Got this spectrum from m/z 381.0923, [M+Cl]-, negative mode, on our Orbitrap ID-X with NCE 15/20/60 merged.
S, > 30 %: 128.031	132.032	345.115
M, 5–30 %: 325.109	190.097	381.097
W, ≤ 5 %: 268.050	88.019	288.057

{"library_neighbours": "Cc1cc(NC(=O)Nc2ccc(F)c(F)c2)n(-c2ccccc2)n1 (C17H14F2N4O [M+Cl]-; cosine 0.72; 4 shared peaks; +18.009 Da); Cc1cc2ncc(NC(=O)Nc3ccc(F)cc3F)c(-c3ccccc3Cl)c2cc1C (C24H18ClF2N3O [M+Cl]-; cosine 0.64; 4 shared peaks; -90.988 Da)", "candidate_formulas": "C13H23N4O3PS (+0.1 ppm), C20H23FS2 (+1.1 ppm), C12H25ClFN2O4P (+1.3 ppm), C17H16F2N4O2 (-3.6 ppm), C13H12F2N10 (+4.2 ppm); 43 CHNOPSFCl formulas within 5 ppm", "formula": "C17H16F2N4O2", "smiles": "CN(C)Cc1noc2ccc(NC(=O)Nc3c(F)cccc3F)cc12"}
